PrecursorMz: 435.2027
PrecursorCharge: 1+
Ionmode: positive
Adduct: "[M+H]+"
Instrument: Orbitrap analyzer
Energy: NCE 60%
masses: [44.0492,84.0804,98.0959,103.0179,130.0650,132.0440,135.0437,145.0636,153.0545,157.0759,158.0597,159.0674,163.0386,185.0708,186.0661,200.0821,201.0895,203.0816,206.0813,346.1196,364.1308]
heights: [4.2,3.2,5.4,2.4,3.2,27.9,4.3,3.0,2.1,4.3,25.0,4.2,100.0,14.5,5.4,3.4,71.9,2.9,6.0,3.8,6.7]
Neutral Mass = 434.1954
Precursor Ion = C24H27N4O4+
Fragments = 201.0895 C11H11N3O+; 163.0386 C9H7O3+; 132.0440 C8H6NO+
Formula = C24H26N4O4
Rdbe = 14
Groups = ester, amide, methoxy, tertiary amine, benzene ring, pyrrolidine
Smiles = COC(=O)c1ccc(C(=O)NCc2nn(CCN3CCCC3)c(=O)c3ccccc23)cc1
